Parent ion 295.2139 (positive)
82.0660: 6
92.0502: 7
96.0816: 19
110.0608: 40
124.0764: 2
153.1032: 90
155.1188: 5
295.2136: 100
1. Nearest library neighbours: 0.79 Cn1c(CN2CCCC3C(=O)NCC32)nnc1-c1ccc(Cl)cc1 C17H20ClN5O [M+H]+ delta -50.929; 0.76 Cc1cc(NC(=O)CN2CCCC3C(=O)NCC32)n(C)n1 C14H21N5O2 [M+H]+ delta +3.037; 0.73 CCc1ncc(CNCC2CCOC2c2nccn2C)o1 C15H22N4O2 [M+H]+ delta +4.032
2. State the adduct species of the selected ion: [M+H]+
3. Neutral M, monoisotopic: 294.2056
4. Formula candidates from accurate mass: C12H27FN4O3 (-0.3 ppm), C15H26N4O2 (+3.6 ppm), C14H30O6 (+8.1 ppm), C10H24F2N8 (-8.8 ppm); 10 CHNOPSFCl formulas within 10 ppm
5. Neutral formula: C15H26N4O2
6. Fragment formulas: 155.1188 C8H15N2O+, 153.1032 C8H13N2O+, 110.0608 C6H8NO+, 96.0816 C6H10N+, 92.0502 C6H6N+, 82.0660 C5H8N+
7. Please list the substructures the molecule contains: amide; lactam; tertiary amine; piperazine; pyrrolidine
8. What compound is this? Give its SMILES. CN1CCN(C(=O)CCN2CCC3(CNC(=O)C3)C2)CC1
9. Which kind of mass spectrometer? Bruker timsTOF Pro 2
10. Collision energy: 20/40/60 eV combined
11. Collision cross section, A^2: 177.0
